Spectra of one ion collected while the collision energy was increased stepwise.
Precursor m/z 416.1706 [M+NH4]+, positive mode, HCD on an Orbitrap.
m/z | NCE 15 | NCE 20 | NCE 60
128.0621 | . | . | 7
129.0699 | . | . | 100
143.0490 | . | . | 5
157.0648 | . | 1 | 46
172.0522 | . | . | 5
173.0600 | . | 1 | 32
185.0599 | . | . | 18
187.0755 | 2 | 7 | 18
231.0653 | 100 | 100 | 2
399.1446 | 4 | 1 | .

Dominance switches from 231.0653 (C13H11O4+) to 129.0699 (C10H9+) across the collision energy range.
Anyone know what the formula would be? C22H22O7. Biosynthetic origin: Shikimates and Phenylpropanoids / Lignans / Arylnaphthalene and aryltetralin lignans. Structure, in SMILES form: c1(OC)cc(C2c3cc4c(cc3CC3COC(=O)C32)OCO4)cc(OC)c1OC. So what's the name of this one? Deoxypodophyllotoxin.
